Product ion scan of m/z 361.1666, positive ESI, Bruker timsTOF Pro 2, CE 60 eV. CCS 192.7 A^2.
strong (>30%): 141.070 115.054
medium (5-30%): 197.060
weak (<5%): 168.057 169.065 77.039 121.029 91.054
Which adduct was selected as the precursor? [M+H]+
Neutral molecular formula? C21H20N4O2
Structure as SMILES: O=C(c1ccc(Oc2ccccc2)cc1)N1CCN(c2ncccn2)CC1
